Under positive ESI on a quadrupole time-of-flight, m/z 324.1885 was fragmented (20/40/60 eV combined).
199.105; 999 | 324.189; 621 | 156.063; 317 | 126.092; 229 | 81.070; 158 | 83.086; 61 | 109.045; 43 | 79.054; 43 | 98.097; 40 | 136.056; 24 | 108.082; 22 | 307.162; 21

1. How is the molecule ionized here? [M+H]+
2. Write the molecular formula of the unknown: C17H23F2N3O
3. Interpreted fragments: 199.105 C10H13F2N2+, 156.063 C8H8F2N+, 126.092 C7H12NO+
4. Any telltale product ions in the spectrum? 109.045 = fluorobenzyl
5. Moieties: amide; primary amine; aniline nitrogen; benzene ring; piperazine; aryl fluoride
6. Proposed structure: NC1CCCC(C(=O)N2CCN(c3cc(F)ccc3F)CC2)C1
